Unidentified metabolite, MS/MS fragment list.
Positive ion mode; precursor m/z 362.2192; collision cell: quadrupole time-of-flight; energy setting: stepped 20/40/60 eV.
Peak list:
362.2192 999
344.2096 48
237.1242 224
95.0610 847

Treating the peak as [M+H]+ leaves a neutral of 362.2192 - 1.0073 = 361.2119 Da.
Mass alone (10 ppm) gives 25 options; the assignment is C18H27N5O3, error +1.5 ppm, RDBE 8.
Annotated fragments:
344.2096 C18H26N5O2+, loss of water (H2O)
237.1242 C12H17N2O3+, loss of C6H11N3
95.0610 C5H7N2+, loss of C13H21N3O3
ID: COCCn1nc2c(c1C(=O)N(C)Cc1cncn1C)CC(C)OC2C  FORMULA: C18H27N5O3
Alternative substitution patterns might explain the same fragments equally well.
